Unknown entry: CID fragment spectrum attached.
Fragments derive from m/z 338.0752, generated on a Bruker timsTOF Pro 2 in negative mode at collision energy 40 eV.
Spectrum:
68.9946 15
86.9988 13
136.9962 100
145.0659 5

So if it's [M-H]-, the molecule itself is 338.0752 + 1.0073 = 339.0825 Da.
Elemental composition C15H12F3N3O3 (-1.8 ppm, RDBE 10), picked from 89 formulas within 10 ppm.
Which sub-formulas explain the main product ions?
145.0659 C10H9O-, loss of C5H2F3N3O2
136.9962 C3F3N2O-, loss of C12H11NO2
68.9946 CF3-, loss of C14H11N3O3
Substructures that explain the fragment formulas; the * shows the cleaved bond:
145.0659 *c1coc2ccc(CC)cc12
136.9962 *c1noc(C(F)(F)F)n1
68.9946 *C(F)(F)F
The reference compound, CCc1ccc2occ(C(=O)NCc3noc(C(F)(F)F)n3)c2c1, has the formula C15H12F3N3O3.
